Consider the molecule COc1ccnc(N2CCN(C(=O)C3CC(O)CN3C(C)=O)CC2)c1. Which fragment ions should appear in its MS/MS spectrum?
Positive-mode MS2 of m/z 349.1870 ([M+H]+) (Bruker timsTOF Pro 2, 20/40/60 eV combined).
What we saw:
<peaks>
	349.1873 / 999
	86.0605 / 640
	128.0713 / 402
	194.1296 / 174
	156.0661 / 78
	151.0877 / 74
	68.0502 / 28
	307.1768 / 28
</peaks>
Collision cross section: 178.3
